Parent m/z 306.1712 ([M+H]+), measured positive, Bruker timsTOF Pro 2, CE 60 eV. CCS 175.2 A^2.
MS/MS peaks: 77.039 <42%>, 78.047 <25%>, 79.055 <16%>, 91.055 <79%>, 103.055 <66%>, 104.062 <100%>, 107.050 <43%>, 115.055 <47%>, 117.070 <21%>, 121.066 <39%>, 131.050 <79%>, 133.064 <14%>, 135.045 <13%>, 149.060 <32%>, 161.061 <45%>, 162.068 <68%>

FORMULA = C17H23NO4
SMILES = CC=Cc1ccc(OCC(=O)NCC2CCCO2)c(OC)c1
